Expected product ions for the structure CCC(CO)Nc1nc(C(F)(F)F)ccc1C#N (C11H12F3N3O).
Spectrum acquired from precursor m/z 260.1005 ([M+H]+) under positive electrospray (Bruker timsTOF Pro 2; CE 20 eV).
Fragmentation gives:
[168.0375]=169
[188.0436]=999 "C7H5F3N3+"
[200.0438]=527 "C8H5F3N3+"
[214.0602]=20 "C9H7F3N3+"
[242.0909]=478 "C11H11F3N3+"
[260.1014]=218 "C11H13F3N3O+"
CCS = 150.7
